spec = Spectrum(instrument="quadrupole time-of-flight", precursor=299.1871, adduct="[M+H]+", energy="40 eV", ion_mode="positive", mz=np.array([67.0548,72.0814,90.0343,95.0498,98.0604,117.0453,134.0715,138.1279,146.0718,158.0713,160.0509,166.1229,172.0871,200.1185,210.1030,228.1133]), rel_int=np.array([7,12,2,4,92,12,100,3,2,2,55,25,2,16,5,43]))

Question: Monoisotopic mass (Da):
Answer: 298.1794
Question: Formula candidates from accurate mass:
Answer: C17H22N4O (+1.6 ppm), C9H26N6O3S (+3.7 ppm), C16H26O5 (+6.0 ppm), C10H27N4O4P (+9.5 ppm); 18 CHNOPSFCl formulas within 10 ppm
Question: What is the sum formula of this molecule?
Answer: C17H22N4O
Question: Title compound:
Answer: 2-methyl-6-{[(1S,3R)-3-(pyrrolidine-1-carbonyl)cyclopentyl]amino}pyridine-4-carbonitrile
Question: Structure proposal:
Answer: Cc1cc(C#N)cc(NC2CCC(C(=O)N3CCCC3)C2)n1
